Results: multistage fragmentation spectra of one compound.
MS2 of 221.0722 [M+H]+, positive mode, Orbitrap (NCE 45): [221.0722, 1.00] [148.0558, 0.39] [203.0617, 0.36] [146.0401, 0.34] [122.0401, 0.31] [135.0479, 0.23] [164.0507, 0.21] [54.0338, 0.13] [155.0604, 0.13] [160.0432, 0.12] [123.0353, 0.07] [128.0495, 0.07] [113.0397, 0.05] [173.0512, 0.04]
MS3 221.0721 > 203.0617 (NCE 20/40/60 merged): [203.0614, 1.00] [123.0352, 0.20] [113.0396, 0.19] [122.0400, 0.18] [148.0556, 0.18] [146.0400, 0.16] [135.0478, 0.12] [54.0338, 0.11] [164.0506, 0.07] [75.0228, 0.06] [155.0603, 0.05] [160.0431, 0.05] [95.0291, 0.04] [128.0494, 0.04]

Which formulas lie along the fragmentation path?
C11H10FN2O2+ -(H2O)-> C11H8FN2O+
1. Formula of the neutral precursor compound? C11H9FN2O2
2. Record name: 1-(4-fluorophenyl)-4-methyl-1H-pyrazole-3-carboxylic acid
3. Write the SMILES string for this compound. Cc1cn(-c2ccc(F)cc2)nc1C(=O)O
